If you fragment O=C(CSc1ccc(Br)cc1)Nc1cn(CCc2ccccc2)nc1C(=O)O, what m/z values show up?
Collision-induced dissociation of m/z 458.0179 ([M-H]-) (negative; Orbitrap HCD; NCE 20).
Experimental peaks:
(230.0927, 999) [C12H12N3O2-] (458.0159, 488) [C20H17BrN3O3S-] (186.9220, 381) [C6H4BrS-] (226.9167, 95) [C8H4BrOS-]
(387.0155, 53) (414.0259, 29) [C19H17BrN3OS-] (226.0980, 23) [C13H12N3O-] (82.0409, 21) [C3H4N3-]
